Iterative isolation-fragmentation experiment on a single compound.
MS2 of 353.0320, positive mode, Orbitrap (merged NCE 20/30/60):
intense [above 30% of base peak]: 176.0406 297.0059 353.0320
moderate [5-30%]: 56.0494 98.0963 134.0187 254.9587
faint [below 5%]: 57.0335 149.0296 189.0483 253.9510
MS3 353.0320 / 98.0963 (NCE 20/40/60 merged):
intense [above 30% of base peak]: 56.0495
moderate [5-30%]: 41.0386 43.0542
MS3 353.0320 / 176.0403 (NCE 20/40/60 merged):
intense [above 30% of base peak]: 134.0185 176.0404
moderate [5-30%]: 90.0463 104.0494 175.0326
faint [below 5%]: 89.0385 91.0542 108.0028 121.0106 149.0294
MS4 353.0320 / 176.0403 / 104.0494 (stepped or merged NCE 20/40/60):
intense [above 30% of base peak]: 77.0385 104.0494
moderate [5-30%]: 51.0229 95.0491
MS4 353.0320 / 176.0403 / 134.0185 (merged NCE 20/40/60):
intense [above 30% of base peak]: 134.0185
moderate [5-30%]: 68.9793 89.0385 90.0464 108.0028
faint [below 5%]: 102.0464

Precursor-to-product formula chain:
C15H18BrN2OS+, minus C9H6BrNOS gives C6H12N+
- Which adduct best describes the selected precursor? [M+H]+
- Assigned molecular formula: C15H17BrN2OS
- Tentative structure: CCCN(C(=O)CC)c1nc(-c2cccc(Br)c2)cs1
